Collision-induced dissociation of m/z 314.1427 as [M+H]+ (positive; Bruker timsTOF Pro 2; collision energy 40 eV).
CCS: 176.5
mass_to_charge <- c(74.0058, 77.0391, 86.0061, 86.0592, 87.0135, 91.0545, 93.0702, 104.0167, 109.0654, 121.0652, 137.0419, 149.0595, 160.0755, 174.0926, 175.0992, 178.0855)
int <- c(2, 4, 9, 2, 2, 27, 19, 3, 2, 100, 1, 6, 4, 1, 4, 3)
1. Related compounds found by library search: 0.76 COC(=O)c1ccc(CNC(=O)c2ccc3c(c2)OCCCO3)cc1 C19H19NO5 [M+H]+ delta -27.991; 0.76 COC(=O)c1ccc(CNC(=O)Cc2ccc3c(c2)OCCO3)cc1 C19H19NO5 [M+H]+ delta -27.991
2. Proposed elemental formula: C15H23NO4S
3. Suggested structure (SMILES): S(=O)(=O)(CCNC(=O)COc1ccc(C)cc1)C(C)(C)C
